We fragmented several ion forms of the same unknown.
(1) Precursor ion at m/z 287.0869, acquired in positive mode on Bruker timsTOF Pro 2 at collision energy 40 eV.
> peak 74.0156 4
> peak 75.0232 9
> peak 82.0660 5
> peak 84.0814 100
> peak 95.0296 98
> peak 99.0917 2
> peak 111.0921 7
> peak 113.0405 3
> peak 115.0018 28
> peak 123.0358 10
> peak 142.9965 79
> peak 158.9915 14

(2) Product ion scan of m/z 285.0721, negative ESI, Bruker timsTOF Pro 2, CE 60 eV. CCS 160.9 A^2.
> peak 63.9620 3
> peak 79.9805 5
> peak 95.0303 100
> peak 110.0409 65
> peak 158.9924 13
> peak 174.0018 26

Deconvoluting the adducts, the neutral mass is 286.0796 from 287.0869 as [M+H]+; 286.0794 from 285.0721 as [M-H]-.
Q: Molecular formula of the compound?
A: C12H15FN2O3S
Q: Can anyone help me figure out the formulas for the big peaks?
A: from the [M+H]+ precursor, 158.9915 C6H4FO2S+, 142.9965 C6H4FOS+, 115.0018 C5H4FS+, 95.0296 C6H4F+, 84.0814 C5H10N+
Q: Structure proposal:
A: O=C1NCCCCC1NS(=O)(=O)c1ccc(F)cc1
Q: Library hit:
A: 4-fluoro-N-(2-oxoazepan-3-yl)benzene-1-sulfonamide
